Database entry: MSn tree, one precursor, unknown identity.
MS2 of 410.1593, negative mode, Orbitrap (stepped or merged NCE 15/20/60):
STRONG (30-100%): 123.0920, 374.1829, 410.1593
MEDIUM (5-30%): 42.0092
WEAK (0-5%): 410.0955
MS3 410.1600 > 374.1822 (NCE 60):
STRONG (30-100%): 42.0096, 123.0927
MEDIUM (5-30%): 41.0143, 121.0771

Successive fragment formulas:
C18H25ClN5O4- -(ClH)-> C18H24N5O4-
1. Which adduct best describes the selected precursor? [M+Cl]-
2. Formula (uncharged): C18H25N5O4
3. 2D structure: COc1cc(C(=O)NCc2nnnn2C2CCCCC2)cc(OC)c1OC
